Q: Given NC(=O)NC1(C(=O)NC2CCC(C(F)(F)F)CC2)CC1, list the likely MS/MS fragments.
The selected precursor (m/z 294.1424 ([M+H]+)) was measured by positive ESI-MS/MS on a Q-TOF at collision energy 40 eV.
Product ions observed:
+++, above 30% of base peak	131.067 / 111.061 / 99.056 / 84.045
++, 5-30%	168.100 / 127.051 / 109.044 / 82.029
CCS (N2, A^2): 169.2
